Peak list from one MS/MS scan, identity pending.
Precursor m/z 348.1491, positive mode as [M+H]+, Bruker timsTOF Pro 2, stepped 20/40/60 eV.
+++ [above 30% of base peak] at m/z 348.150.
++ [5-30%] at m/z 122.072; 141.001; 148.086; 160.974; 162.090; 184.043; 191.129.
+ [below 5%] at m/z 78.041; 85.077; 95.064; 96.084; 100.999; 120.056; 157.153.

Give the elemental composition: C16H21N5O2S
Structure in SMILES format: O=S(=O)(NCCN1CCN(c2cnccn2)CC1)c1ccccc1
